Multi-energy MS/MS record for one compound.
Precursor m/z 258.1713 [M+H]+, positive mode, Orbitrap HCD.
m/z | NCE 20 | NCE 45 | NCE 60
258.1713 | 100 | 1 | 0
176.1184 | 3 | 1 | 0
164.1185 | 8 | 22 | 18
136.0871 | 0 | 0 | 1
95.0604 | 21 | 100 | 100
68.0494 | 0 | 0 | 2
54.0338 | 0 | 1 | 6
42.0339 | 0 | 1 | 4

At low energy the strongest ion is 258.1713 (C14H20N5+), but at high energy 95.0604 (C5H7N2+) outgrows it.
fragments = 164.1185 C9H14N3+, 95.0604 C5H7N2+
formula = C14H19N5
smiles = n1cc(CNc2nc(C)nc3c2CCCC3)cn1C
